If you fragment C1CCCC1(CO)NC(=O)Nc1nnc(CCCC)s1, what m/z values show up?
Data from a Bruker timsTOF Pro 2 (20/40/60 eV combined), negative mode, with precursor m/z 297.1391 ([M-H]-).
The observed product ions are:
| m/z | rel. int. | ion |
|---|---|---|
| 72.987 | 54 |  |
| 140.072 | 47 | C7H10NO2- |
| 156.060 | 999 | C6H10N3S- |
| 297.139 | 95 | C13H21N4O2S- |
